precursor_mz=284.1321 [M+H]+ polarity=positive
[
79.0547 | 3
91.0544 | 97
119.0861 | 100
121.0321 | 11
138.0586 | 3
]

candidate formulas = C14H21NO3S (+2.2 ppm), C9H16F3N5O2 (-2.8 ppm), C11H20ClF2N3O (-5.2 ppm), C15H14FN5 (+5.3 ppm), C8H22N5O2PS (+5.8 ppm); 18 CHNOPSFCl formulas within 10 ppm
formula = C14H21NO3S
fragments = 121.0321 C4H9O2S+, 119.0861 C9H11+
smiles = CC(C)(C(=O)NCCCS(C)(=O)=O)c1ccccc1
name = N-(3-methanesulfonylpropyl)-2-methyl-2-phenylpropanamide
instrument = Bruker timsTOF Pro 2
collision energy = 40 eV
ccs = 161.1
